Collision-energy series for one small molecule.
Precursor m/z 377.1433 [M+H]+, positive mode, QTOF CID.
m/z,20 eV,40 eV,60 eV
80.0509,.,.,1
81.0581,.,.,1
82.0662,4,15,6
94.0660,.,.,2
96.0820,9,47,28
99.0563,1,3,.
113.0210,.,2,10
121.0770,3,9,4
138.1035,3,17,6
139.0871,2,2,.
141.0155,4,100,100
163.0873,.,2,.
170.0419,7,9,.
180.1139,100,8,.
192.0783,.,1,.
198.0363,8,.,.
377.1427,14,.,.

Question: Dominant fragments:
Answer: 141.0155 C7H3F2O+, 96.0820 C6H10N+
Question: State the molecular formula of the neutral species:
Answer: C18H18F2N4O3
Question: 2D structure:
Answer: Cc1nnc(C23CCC2CCN3C(=O)CNC(=O)c2ccc(F)cc2F)o1
